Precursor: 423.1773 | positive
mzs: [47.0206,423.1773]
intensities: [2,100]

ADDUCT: [M+Na]+
FORMULA: C23H28O6
RDBE: 10
INSTRUMENT: Orbitrap ID-X
COLLISION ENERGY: merged NCE 20/30/60
